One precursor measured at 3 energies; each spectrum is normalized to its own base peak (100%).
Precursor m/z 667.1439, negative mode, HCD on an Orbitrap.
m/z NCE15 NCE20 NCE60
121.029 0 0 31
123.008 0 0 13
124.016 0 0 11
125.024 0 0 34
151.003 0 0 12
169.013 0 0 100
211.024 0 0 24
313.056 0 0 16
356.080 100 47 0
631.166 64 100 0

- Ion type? [M+Cl]-
- Which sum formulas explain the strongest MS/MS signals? 631.166 C30H31O15-; 313.056 C13H13O9-; 211.024 C9H7O6-; 169.013 C7H5O5-; 151.003 C7H3O4-; 125.024 C6H5O3-; 124.016 C6H4O3-; 123.008 C6H3O3-
- Chemical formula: C30H32O15
- Structural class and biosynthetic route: Terpenoids / Monoterpenoids
- Which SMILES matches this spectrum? CC12CC3(O)OC(O1)C1(COC(=O)c4ccccc4)C3CC21OC1OC(COC(=O)c2cc(O)c(O)c(O)c2)C(O)C(O)C1O
- Which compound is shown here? galloylpaeoniflorin
